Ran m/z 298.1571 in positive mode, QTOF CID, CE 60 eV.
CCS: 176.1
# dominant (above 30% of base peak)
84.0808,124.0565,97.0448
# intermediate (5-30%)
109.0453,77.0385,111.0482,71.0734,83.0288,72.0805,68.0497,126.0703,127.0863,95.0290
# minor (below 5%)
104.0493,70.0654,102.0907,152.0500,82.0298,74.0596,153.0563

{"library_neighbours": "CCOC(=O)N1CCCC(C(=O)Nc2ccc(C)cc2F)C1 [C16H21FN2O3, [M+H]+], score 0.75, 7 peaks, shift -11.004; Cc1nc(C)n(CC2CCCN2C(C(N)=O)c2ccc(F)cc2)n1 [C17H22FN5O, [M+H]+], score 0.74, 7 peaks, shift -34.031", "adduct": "[M+H]+", "neutral_mass": "297.1489", "formula": "C14H20FN3O3", "precursor_ion": "C14H21FN3O3+", "smiles": "Cc1ccc(NC(=O)C(=O)NCC(O)CN(C)C)cc1F", "name": "N-[3-(dimethylamino)-2-hydroxypropyl]-N'-(3-fluoro-4-methylphenyl)ethanediamide"}
